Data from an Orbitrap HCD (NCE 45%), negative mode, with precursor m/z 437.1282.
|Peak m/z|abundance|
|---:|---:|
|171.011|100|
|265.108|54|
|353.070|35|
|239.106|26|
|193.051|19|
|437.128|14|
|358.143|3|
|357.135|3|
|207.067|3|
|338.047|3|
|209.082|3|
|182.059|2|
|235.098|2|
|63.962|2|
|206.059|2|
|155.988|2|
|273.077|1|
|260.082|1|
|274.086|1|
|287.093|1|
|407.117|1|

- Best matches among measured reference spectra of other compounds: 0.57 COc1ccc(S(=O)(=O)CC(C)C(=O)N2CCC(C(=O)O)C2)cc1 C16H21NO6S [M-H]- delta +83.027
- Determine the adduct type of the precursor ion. [M-H]-
- Possible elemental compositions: C11H22ClF3N8O5 (+0.2 ppm), C25H19ClN6 (-1.1 ppm), C22H22N4O4S (-1.6 ppm), C18H24F2O10 (+3.9 ppm); 132 CHNOPSFCl formulas within 5 ppm
- Molecular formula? C22H22N4O4S
- Precursor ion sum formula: C22H21N4O4S-
- Fragmentation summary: 353.070 C17H13N4O3S-; 265.108 C15H13N4O-; 171.011 C7H7O3S-
- Functional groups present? sulfone, methoxy, benzene ring
- Annotation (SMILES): COc1ccc(S(=O)(=O)c2c(N)n(CC3CCCO3)c3nc4ccccc4nc23)cc1
